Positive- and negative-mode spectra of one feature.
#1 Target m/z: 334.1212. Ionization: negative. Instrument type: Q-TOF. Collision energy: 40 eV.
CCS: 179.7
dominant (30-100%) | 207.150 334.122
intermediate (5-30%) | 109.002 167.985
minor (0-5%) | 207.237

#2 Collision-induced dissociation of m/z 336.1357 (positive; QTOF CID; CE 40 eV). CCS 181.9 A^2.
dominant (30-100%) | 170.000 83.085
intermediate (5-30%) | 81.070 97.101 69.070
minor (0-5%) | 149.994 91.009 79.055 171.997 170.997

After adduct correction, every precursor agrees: 335.1285 from 334.1212 as [M-H]-; 335.1284 from 336.1357 as [M+H]+.
Which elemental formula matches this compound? C14H20F3N3OS
Give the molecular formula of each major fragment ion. from the [M+H]+ precursor, 170.000 C3H3F3N3S+; 97.101 C7H13+; 83.085 C6H11+; 81.070 C6H9+; 69.070 C5H9+
Elucidated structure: CC(C)(C)C1CCC(C(=O)Nc2nnc(C(F)(F)F)s2)CC1
